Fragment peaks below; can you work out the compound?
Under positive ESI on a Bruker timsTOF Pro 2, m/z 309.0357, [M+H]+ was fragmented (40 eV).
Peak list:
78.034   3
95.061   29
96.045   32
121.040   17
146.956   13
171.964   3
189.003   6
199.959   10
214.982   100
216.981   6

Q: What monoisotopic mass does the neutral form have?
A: 308.0273
Q: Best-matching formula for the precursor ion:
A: C12H14BrN4O+
Q: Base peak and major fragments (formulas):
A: 214.982 C7H8BrN2O+; 121.040 C6H5N2O+; 95.061 C5H7N2+
Q: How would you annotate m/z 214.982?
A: C7H8BrN2O+
Q: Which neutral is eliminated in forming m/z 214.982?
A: C5H6N2
Q: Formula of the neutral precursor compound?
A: C12H13BrN4O
Q: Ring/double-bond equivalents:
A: 8
Q: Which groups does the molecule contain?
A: amide; pyridine; pyrazole; aryl bromide
Q: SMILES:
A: CC(C)c1n[nH]c(C(=O)Nc2ccncc2)c1Br
